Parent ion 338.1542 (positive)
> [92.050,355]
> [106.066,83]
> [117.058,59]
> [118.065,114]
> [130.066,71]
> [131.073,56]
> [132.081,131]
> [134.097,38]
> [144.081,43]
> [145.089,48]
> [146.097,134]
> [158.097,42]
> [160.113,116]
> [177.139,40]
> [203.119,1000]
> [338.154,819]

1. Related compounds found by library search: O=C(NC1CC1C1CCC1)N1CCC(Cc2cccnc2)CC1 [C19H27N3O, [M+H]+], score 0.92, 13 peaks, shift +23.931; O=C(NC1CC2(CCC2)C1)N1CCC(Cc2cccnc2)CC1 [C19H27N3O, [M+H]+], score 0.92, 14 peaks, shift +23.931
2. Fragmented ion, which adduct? [M+H]+
3. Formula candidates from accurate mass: C13H24FN3O4S (-0.7 ppm), C13H21F6NO2 (-2.1 ppm), C16H23N3O3S (+2.7 ppm); 47 CHNOPSFCl formulas within 10 ppm
4. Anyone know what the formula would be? C16H23N3O3S
5. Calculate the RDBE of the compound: 7
6. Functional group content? sulfone; urea; pyridine; piperidine
7. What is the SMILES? O=C(NC1CCS(=O)(=O)C1)N1CCC(Cc2cccnc2)CC1
8. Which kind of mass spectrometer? Bruker timsTOF Pro 2
9. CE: 20/40/60 eV combined
10. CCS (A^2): 171.7
